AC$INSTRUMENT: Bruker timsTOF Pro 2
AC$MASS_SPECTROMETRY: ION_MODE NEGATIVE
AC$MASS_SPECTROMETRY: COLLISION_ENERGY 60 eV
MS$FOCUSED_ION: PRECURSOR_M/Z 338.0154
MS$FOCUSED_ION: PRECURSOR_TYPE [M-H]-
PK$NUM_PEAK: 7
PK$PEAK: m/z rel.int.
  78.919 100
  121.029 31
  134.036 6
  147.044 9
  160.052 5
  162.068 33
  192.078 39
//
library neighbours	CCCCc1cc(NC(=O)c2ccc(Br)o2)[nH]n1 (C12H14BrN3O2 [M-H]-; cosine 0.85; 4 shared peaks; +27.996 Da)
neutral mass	339.0219
formula	C13H14BrN3O3
smiles	O=C(Nc1cc(C2CCCOC2)[nH]n1)c1ccc(Br)o1
